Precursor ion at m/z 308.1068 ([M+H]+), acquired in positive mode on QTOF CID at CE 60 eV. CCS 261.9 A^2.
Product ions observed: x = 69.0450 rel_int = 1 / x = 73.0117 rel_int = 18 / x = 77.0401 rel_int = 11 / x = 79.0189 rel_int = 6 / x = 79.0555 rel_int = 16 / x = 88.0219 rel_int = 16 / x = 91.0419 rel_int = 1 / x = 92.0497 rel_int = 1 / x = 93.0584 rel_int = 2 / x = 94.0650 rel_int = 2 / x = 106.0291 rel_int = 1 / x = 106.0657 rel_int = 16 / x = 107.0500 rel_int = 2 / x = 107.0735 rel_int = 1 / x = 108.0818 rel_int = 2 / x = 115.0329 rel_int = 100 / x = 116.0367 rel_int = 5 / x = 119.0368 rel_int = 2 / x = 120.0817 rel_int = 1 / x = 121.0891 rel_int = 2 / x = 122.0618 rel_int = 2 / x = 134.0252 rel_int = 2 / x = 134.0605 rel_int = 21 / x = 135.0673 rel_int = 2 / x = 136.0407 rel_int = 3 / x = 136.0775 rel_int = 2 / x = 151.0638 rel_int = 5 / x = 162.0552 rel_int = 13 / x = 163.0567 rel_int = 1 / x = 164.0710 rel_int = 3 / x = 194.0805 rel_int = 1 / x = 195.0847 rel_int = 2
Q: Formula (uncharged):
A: C14H17N3O3S
Q: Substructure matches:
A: ester, amide, methoxy, thiazole
Q: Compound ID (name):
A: methyl 2-ethyl-4-methyl-5-[(5-methyl-1,3-thiazol-2-yl)carbamoyl]-1H-pyrrole-3-carboxylate
Q: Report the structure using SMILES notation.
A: C(=O)(OC)c1c(CC)[nH]c(C(=O)Nc2ncc(C)s2)c1C
